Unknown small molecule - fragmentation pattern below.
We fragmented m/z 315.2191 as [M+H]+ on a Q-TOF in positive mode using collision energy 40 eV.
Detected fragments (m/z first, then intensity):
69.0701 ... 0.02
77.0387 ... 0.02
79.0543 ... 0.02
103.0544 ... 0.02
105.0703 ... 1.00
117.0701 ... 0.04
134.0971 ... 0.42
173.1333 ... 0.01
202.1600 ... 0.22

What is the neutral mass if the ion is [M+H]+? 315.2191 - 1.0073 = 314.2118 Da.
Elemental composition C18H26N4O (+3.7 ppm, RDBE 8), picked from 13 formulas within 10 ppm.
Fragment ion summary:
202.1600 C14H20N+, loss of C4H7N3O
134.0971 C9H12N+, loss of C9H15N3O
117.0701 C9H9+, loss of C9H18N4O
105.0703 C8H9+, loss of C10H18N4O
Fragmentation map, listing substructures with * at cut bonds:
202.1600 *CN(CCc1ccccc1)C1CCCC1
134.0971 *CN(*)CCc1ccccc1
105.0703 *CCc1ccccc1
The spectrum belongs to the C18H26N4O compound C1CCC(N(CCc2ccccc2)Cc2nc(N(C)C)no2)C1.
